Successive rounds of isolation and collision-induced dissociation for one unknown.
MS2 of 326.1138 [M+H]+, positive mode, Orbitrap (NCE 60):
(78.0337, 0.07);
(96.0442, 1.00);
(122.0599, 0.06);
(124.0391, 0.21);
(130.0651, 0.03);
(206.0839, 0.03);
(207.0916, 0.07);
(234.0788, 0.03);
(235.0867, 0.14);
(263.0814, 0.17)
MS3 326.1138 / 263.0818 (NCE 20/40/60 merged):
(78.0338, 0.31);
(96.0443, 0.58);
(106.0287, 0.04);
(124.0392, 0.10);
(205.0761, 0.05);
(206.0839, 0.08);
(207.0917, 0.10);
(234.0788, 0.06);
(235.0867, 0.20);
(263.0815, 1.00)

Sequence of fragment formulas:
C17H16N3O4+, minus CH5NO2 gives C16H11N2O2+
Neutral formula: C17H15N3O4. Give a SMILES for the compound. NC(=O)CN1C(=O)C(O)(CC(=O)c2ccccn2)c2ccccc21. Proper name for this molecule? 2-{3-hydroxy-2-oxo-3-[2-oxo-2-(pyridin-2-yl)ethyl]-2,3-dihydro-1H-indol-1-yl}acetamide.
